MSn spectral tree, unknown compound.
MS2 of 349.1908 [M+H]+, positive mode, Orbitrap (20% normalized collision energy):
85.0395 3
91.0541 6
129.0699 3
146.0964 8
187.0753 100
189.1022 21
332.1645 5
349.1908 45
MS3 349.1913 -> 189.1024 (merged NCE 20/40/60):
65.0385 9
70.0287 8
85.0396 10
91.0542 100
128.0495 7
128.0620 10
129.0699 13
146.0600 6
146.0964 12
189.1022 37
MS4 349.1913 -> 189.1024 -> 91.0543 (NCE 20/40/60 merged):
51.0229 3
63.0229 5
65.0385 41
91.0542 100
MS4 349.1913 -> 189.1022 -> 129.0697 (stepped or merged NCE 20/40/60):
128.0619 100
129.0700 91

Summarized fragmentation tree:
C22H25N2O2+ -(C11H12O)-> C11H13N2O+ -(C4H6N2O)-> C7H7+
C22H25N2O2+ -(C11H12O)-> C11H13N2O+ -(CH4N2O)-> C10H9+
FORMULA: C22H24N2O2
SMILES: Cc1ccc(C)c2c(C)c(C(=O)N3CC(N)C(c4ccccc4)C3)oc12
